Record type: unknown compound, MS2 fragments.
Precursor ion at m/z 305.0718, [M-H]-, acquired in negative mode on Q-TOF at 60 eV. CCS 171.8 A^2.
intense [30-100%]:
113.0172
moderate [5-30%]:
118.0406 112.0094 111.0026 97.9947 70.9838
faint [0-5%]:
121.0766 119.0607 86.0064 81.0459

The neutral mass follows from [M-H]- as 305.0718 + 1.0073 = 306.0791 Da.
A 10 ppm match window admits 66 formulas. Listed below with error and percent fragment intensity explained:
C13H14N4O3S +1.4 ppm, 100%
C11H16F2N4S2 +2.1 ppm, 100%
C10H15FN4O4S -2.4 ppm, 100%
C11H19N2O4PS -4.0 ppm, 100%
C8H15ClN8OS +4.2 ppm, 100%
Tie-break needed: C13H14N4O3S = C11H16F2N4S2 on fragment coverage. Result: C13H14N4O3S (+1.4 ppm, RDBE 9).
Given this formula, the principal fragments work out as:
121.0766 C7H9N2-, loss of C6H4N2O3S
119.0607 C7H7N2-, loss of C6H6N2O3S
118.0406 C6H4N3-, loss of C7H9NO3S
113.0172 C4H5N2S-, loss of C9H8N2O3
111.0026 C4H3N2S-, loss of C9H10N2O3
86.0064 C3H4NS-, loss of C10H9N3O3
81.0459 C4H5N2-, loss of C9H8N2O3S
Proposed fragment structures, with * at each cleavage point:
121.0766 *c1cnn2c1CCCC2
119.0607 *c1cnn2c1CCCC2
113.0172 *NCc1nc(*)cs1
111.0026 *NCc1nc(*)cs1
The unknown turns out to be 2-[({4H,5H,6H,7H-pyrazolo[1,5-a]pyridin-3-yl}formamido)methyl]-1,3-thiazole-4-carboxylic acid; its formula is C13H14N4O3S and its SMILES is O=C(O)c1csc(CNC(=O)c2cnn3c2CCCC3)n1.
